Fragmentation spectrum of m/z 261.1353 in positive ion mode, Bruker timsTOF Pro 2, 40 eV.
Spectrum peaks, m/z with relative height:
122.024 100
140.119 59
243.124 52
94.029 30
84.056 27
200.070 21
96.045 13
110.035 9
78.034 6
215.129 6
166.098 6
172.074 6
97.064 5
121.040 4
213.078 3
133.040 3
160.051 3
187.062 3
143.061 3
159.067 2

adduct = [M+H]+
neutral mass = 260.1273
precursor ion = C13H17N4O2+
fragments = 243.124 C13H15N4O+, 140.119 C7H14N3+, 122.024 C6H4NO2+, 110.035 C4H4N3O+, 96.045 C5H6NO+, 94.029 C5H4NO+, 84.056 C3H6N3+, 78.034 C5H4N+
neutral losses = H2O (water) to 243.124
formula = C13H16N4O2
rdbe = 8
groups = amide, phenol, pyridine, pyrazole
smiles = CCCCc1cc(NC(=O)c2ccc(O)nc2)[nH]n1
